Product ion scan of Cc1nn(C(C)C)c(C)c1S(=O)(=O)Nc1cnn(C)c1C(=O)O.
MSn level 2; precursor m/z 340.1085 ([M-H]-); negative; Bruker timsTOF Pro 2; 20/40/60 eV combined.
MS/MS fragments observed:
mz | abundance | annotation
--- | --- | ---
95.0618 | 6 | C5H7N2-
137.1088 | 21 | C8H13N2-
158.0158 | 3 | 
201.0709 | 20 | C8H13N2O2S-
254.0726 | 7 | C9H12N5O2S-
281.0954 | 2 | 
296.1200 | 100 | C12H18N5O2S-
340.1093 | 12 | C13H18N5O4S-
Collision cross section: 169.4
